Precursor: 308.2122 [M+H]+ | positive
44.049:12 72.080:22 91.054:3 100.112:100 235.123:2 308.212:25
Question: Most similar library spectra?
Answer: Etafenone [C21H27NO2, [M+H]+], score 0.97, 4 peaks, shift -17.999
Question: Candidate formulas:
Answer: C20H25N3 (+0.2 ppm), C10H23F2N9 (+1.5 ppm), C12H29N5O2S (+2.4 ppm), C17H26FN3O (-3.5 ppm)
Question: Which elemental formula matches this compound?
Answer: C20H25N3
Question: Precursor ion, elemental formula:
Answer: C20H26N3+
Question: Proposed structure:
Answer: CCN(CC)CCn1c(Cc2ccccc2)nc2ccccc21
Question: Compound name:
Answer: RL4C6UA9R2
Question: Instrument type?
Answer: Orbitrap ID-X, MSn scans merged into one pseudo-MS2
Question: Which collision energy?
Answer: NCE 20/30/40/60 merged
